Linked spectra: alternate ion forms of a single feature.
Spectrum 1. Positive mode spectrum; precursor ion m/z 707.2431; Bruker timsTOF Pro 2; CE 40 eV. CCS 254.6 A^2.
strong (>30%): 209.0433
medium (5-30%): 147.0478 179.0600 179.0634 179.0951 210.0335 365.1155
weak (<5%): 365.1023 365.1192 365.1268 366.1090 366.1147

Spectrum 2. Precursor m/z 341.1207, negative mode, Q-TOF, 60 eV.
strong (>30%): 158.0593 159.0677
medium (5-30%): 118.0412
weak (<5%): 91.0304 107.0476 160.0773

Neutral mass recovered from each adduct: 342.1269 from 707.2431 as [2M+Na]+; 342.1280 from 341.1207 as [M-H]-.
formula	C16H18N6OS
fragments	from the [M-H]- precursor, 159.0677 C8H7N4-, 118.0412 C6H4N3-
name	3-[2-(5-methyl-1,3-thiazol-2-yl)propyl]-1-[6-(1H-pyrazol-1-yl)pyridin-3-yl]urea
smiles	Cc1cnc(C(C)CNC(=O)Nc2ccc(-n3cccn3)nc2)s1
